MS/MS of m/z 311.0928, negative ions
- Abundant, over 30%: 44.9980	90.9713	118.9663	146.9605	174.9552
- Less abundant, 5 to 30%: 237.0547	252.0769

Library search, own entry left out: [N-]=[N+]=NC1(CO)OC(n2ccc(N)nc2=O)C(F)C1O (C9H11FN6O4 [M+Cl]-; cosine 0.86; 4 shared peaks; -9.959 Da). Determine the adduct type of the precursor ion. [M-H]-. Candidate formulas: C18H16O5 (+1.0 ppm), C11H16N6O3S (-1.2 ppm), C19H12N4O (-3.3 ppm), C11H14ClFN8 (-4.2 ppm); 25 CHNOPSFCl formulas within 5 ppm. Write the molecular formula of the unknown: C18H16O5. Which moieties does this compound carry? lactone; ketone; methoxy; benzene ring. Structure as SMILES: COc1ccc(C(=O)CC2OC(=O)c3ccccc32)cc1OC. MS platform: Orbitrap ID-X, MSn scans merged into one pseudo-MS2. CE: stepped or merged NCE 20/40/45/60.
